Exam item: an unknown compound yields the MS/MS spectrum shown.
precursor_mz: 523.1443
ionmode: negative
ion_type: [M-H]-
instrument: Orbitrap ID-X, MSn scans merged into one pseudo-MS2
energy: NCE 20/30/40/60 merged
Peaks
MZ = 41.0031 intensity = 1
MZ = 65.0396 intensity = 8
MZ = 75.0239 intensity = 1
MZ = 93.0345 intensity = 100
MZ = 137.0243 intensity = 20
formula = C24H28O13
class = Carbohydrates and carbohydrate conjugates
groups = ester; phenol; alcohol; glycoside; benzene ring
smiles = O=C(OCC1(O)COC(OC2C(Oc3ccc(O)cc3)OC(CO)C(O)C2O)C1O)c1ccc(O)cc1
reported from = Myrsine seguinii
